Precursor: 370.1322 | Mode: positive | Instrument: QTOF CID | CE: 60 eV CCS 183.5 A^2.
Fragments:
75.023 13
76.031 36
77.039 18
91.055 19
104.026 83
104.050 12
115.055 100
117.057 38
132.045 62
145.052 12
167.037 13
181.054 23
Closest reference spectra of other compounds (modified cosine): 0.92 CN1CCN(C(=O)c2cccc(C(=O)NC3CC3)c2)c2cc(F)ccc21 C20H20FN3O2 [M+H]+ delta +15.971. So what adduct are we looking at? [M+H]+. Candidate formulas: C20H20ClN3O2 (+1.4 ppm), C8H23ClF2N7O3P (-2.0 ppm), C17H20FNO7 (+6.9 ppm), C12H21F2N5O4S (-9.0 ppm); 93 CHNOPSFCl formulas within 10 ppm. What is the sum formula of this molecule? C20H20ClN3O2. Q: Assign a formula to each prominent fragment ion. 132.045 C8H6NO+; 117.057 C8H7N+; 115.055 C9H7+. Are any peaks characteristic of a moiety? 77.039 = phenyl. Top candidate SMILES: CN1CCN(C(=O)c2cccc(C(=O)NC3CC3)c2)c2cc(Cl)ccc21.
